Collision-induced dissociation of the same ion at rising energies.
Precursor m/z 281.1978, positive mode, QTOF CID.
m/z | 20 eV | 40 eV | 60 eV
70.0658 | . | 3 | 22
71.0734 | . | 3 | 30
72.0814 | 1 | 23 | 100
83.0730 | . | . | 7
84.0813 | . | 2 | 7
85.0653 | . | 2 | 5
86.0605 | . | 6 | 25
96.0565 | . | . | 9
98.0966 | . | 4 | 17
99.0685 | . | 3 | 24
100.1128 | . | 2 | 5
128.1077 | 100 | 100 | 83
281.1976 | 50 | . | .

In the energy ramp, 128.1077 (C7H14NO+) starts as the base peak and 72.0814 (C4H10N+) ends as it.
Adduct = [M+H]+
Fragments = 128.1077 C7H14NO+; 98.0966 C6H12N+; 86.0605 C4H8NO+; 72.0814 C4H10N+; 71.0734 C4H9N+; 70.0658 C4H8N+
Formula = C14H24N4O2
Smiles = CCCn1[nH]ccc1=NC(=O)CN1CCOCC(C)C1
